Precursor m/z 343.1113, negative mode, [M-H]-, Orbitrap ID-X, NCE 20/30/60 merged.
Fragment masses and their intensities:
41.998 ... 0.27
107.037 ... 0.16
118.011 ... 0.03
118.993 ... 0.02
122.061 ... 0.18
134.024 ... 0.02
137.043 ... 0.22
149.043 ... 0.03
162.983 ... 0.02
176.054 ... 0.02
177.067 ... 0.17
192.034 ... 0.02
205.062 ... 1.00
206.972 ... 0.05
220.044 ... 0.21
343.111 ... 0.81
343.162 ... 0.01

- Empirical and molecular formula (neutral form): C18H20N2O3S
- Which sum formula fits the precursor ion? C18H19N2O3S-
- Output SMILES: COc1cccc(NC(=O)CNC(=O)c2cc3c(s2)CCCC3)c1
